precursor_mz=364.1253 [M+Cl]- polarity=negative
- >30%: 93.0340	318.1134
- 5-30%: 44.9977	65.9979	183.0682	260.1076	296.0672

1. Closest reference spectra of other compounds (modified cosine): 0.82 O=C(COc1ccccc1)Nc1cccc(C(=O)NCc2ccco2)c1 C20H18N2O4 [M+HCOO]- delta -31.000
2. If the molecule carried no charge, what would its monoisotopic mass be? 329.1562
3. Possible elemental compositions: C18H23N3OS (-0.9 ppm), C15H21F2N3O3 (+2.4 ppm), C13H23F4N3S (+3.1 ppm); 17 CHNOPSFCl formulas within 5 ppm
4. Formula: C18H23N3OS
5. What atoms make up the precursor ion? C18H23ClN3OS-
6. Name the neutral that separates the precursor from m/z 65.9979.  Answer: C15H23ClN2S
7. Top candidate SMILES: N(CC(c1ccsc1)N1CCCC1)C(=O)NCc1ccccc1
8. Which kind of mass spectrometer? Orbitrap ID-X
9. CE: stepped or merged NCE 15/20/60
